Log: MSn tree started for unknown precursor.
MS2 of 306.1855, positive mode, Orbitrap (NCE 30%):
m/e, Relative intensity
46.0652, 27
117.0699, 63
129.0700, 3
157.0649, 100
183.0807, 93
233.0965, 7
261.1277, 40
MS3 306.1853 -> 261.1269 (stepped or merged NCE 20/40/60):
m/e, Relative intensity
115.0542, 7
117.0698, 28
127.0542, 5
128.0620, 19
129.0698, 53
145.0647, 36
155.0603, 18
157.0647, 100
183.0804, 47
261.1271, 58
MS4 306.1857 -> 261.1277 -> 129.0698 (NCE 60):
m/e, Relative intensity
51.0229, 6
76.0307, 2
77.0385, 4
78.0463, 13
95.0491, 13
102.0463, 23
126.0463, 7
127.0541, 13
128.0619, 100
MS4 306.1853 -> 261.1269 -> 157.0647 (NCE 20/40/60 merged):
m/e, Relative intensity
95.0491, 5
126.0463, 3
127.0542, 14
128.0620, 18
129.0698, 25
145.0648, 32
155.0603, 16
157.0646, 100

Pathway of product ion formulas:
C21H24NO+ -(C2H7N)-> C19H17O+ -(C9H8O)-> C10H9+
C21H24NO+ -(C2H7N)-> C19H17O+ -(C8H8)-> C11H9O+
{"adduct": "[M+H]+", "formula": "C21H23NO", "smiles": "c1ccccc1C(CCOc1cccc2ccccc12)N(C)C", "name": "Dapoxetine"}
